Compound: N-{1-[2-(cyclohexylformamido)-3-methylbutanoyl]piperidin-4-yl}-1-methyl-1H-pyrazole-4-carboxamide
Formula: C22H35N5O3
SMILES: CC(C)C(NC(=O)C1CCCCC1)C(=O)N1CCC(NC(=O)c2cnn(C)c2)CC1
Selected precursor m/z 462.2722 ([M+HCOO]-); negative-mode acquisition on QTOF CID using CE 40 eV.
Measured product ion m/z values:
STRONG (above 30% of base peak): m/z 207.1255 [C10H15N4O-] / 416.2681 [C22H34N5O3-]
MEDIUM (5-30%): m/z 81.0454 [C4H5N2-] / 208.1341 [C12H18NO2-] / 417.2654
WEAK (below 5%): m/z 225.1633
